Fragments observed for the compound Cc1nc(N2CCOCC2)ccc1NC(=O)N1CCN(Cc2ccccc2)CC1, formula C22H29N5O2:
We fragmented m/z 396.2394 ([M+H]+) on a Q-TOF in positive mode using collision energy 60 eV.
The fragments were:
78.0338[3]  91.0548[10]  105.0448[11]  133.0403[23]  135.0555[3]  148.0877[6]  149.0713[5]  159.0549[3]  161.0594[2]  174.0664[11]  175.0739[4]  176.0823[100]  202.0982[5]  218.0930[3]  220.1083[26]
